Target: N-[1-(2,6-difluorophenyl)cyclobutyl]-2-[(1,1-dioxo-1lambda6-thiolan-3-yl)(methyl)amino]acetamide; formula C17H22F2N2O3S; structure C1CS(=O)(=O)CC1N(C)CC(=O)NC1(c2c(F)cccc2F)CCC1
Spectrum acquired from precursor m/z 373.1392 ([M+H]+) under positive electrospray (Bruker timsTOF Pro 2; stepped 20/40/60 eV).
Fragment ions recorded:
127.036 100
167.067 71
162.059 71
207.080 39
373.140 7
139.036 6
147.061 3
Collision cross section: 183.0
